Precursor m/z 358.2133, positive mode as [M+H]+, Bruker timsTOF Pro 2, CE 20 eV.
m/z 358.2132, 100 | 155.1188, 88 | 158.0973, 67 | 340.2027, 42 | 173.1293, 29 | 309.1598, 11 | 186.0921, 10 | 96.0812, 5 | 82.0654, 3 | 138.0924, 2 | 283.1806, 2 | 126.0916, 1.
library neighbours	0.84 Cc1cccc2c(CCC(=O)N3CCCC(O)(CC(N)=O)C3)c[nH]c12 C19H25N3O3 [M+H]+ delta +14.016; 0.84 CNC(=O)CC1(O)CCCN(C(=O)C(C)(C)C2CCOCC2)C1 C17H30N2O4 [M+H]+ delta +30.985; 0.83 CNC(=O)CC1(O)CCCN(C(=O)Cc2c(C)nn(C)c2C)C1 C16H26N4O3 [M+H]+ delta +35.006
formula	C20H27N3O3
fragments	340.2027 C20H26N3O2+; 158.0973 C11H12N+; 155.1188 C8H15N2O+
smiles	CCn1cc(CC(=O)N2CCCC(O)(CC(=O)NC)C2)c2ccccc21
